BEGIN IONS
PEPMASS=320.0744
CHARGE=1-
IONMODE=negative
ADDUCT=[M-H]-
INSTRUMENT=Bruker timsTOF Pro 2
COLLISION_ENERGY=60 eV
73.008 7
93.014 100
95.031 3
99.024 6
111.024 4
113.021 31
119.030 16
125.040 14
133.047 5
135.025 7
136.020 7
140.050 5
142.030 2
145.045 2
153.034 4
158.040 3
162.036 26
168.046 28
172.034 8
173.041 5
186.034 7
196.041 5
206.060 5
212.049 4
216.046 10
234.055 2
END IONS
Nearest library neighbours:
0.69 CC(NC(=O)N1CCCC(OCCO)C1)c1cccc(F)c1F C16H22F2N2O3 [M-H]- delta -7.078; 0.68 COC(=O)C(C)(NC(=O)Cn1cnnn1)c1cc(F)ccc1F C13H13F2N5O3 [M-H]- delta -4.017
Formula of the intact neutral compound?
C16H13F2NO4
Assign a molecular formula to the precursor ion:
C16H12F2NO4-
Assigned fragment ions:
216.046 C12H7FNO2-, 168.046 C11H6NO-, 162.036 C9H5FNO-, 113.021 C6H3F2-, 93.014 C6H2F-
Molecular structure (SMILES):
O=C(O)c1coc(C(=O)N(Cc2c(F)cccc2F)C2CC2)c1
